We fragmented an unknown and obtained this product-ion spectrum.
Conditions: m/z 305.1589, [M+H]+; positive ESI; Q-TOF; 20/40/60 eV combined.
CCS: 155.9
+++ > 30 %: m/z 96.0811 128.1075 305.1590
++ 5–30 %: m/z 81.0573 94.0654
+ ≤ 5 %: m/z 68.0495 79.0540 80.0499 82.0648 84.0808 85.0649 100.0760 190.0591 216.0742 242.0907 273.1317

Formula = C13H19F3N4O
Smiles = COC1CC(CN(C)c2nccc(C(F)(F)F)n2)N(C)C1
